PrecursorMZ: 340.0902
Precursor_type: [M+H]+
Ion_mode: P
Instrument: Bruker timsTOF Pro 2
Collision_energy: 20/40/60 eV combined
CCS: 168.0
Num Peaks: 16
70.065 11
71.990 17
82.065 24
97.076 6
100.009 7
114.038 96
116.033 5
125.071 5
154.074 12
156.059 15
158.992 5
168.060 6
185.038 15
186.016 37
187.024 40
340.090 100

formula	C13H17N5O2S2
smiles	Cn1c(CSc2nnc(N3CCCC3)s2)cc(=O)n(C)c1=O
